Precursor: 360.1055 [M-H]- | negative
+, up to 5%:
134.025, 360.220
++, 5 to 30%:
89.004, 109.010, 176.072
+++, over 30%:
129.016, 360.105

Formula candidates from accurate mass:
C19H17F2NO4 (+0.6 ppm), C11H21F2N3O6S (+2.4 ppm), C14H27Cl2FNO2P (-3.5 ppm), C12H14F3N7O3 (+4.9 ppm), C18H19NO7 (-9.3 ppm); 89 CHNOPSFCl formulas within 10 ppm
Predicted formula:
C19H17F2NO4
What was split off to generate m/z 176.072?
C9H6F2O2
Structure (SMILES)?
O=C(NC(c1ccc2c(c1)OCCO2)C1CC1)c1c(O)cc(F)cc1F
What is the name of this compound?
N-[cyclopropyl(2,3-dihydro-1,4-benzodioxin-6-yl)methyl]-2,4-difluoro-6-hydroxybenzamide
Instrument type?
Bruker timsTOF Pro 2
Which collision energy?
stepped 20/40/60 eV
CCS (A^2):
188.9
